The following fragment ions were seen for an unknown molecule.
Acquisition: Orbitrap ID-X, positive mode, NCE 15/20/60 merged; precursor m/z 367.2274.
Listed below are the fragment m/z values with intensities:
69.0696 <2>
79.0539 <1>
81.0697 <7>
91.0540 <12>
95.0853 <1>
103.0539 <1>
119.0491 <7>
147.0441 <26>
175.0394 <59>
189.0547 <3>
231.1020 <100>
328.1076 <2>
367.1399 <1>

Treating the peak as [M+H]+ leaves a neutral of 367.2274 - 1.0073 = 366.2201 Da.
Candidates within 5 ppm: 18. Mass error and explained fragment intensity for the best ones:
C17H30N6OS -0.2 ppm, 87%
C19H33F3OS -0.8 ppm, 78%
C24H30O3 +1.7 ppm, 99%
C22H32F2S +2.3 ppm, 84%
In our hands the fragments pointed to C24H30O3: +1.7 ppm, RDBE 10.
Fragment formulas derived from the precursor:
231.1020 C14H15O3+, loss of C10H16
175.0394 C10H7O3+, loss of C14H24
147.0441 C9H7O2+, loss of C15H24O
91.0540 C7H7+, loss of C17H24O3; benzyl/tropylium
81.0697 C6H9+, loss of C18H22O3
Biosynthetic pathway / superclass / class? Shikimates and Phenylpropanoids > Coumarins > Simple coumarins
Organisms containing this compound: Casimiroa greggii
On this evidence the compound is O-geranylosthenol (C24H30O3), SMILES O(CC=C(C)CCC=C(C)C)c1ccc2ccc(=O)oc2c1CC=C(C)C.
